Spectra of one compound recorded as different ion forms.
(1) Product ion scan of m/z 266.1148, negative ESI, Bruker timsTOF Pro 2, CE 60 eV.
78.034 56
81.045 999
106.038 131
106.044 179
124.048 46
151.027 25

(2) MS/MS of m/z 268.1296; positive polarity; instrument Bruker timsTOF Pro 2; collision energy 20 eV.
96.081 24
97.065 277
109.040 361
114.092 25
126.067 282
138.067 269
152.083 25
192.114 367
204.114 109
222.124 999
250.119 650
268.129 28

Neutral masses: 267.1221 from 266.1148 as [M-H]-, 267.1223 from 268.1296 as [M+H]+.
Formula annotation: C12H17N3O4
Formula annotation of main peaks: from the [M-H]- precursor, 81.045 C4H5N2-; 78.034 C5H4N-
Write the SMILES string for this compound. Cc1cc(C(=O)NCC2(C(=O)O)CCOCC2)n[nH]1
